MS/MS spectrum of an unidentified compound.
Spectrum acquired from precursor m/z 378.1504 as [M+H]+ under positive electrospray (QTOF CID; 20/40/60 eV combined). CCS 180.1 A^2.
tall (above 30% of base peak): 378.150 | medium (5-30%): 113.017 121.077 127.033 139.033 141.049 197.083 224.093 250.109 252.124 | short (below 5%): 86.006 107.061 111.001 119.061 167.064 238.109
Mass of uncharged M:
377.1423
Any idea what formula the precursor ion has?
C19H20N7S+
Major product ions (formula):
252.124 C14H14N5+, 224.093 C12H10N5+, 197.083 C11H9N4+, 141.049 C6H9N2S+, 113.017 C4H5N2S+
Looking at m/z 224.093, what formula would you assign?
C12H10N5+
Fragment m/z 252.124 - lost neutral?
C5H6N2S
Which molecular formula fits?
C19H19N7S
What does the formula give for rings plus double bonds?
14
Which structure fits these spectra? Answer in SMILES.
c1cc(N2CCCN(c3nccs3)CC2)nn2c(-c3ccccc3)nnc12
Assigned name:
1-{3-phenyl-[1,2,4]triazolo[4,3-b]pyridazin-6-yl}-4-(1,3-thiazol-2-yl)-1,4-diazepane
